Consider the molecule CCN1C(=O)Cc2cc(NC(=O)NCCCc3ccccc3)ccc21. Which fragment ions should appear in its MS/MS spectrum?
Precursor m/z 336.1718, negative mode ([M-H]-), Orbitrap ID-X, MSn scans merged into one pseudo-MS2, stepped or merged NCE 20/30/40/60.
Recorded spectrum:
{"moz": [119.038, 145.041, 146.048, 147.056, 175.088, 336.172],
 "relInt": [30, 46, 376, 79, 1000, 139]}
